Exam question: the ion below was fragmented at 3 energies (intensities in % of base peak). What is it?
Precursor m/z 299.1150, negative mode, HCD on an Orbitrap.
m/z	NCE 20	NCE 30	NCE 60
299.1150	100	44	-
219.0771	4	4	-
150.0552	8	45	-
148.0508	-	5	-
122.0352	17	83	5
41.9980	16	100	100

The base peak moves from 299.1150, C15H15N4O3-, at the lowest energy to 41.9980, CNO-, at the highest.
Q: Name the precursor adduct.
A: [M-H]-
Q: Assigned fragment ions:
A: 150.0552 C8H8NO2-, 122.0352 C5H4N3O-, 41.9980 CNO-
Q: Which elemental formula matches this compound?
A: C15H16N4O3
Q: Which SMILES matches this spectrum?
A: COc1cccc(C(=O)NCCNC(=O)c2cnccn2)c1
